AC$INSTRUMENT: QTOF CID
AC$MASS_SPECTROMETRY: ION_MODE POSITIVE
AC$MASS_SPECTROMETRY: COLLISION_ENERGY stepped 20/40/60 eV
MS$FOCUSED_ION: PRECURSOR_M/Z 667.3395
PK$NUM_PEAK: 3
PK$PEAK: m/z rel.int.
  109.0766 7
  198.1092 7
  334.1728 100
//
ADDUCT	[2M+H]+
FORMULA	C18H21F2N3O
FRAGMENTS	334.1728 C18H22F2N3O+, 198.1092 C11H14F2N+, 109.0766 C6H9N2+
SMILES	Cc1n[nH]c(C)c1CC(=O)N1CCC(c2cccc(F)c2F)CC1
